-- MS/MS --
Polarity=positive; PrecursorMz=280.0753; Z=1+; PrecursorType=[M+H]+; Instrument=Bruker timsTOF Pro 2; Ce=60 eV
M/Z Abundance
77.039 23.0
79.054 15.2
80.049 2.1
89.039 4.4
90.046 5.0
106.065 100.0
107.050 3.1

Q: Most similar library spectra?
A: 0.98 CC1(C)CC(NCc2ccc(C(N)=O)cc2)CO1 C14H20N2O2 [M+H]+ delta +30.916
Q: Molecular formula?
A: C12H13N3O3S
Q: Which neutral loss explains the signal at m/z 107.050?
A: C5H7N3O2S
Q: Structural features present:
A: amide, sulfone, benzene ring, imidazole
Q: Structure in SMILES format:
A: CS(=O)(=O)c1nccn1Cc1ccc(C(N)=O)cc1
